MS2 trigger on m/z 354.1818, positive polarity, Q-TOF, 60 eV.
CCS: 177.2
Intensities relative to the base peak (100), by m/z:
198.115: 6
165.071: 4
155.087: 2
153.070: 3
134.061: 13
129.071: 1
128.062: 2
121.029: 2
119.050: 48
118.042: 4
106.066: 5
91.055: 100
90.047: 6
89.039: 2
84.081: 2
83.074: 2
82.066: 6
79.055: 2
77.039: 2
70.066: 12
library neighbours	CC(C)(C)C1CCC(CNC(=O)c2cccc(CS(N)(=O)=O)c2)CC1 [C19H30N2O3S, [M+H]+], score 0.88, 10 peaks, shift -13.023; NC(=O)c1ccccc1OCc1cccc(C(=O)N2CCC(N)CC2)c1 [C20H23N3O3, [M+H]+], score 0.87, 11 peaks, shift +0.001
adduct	[M+H]+
neutral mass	353.1739
formula	C20H23N3O3
precursor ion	C20H24N3O3+
fragments	198.115 C13H14N2+; 134.061 C8H8NO+; 119.050 C8H7O+; 106.066 C7H8N+; 91.055 C7H7+; 90.047 C7H6+; 82.066 C5H8N+; 70.066 C4H8N+
smiles	NCC1CCCN1C(=O)c1cccc(COc2ccccc2C(N)=O)c1
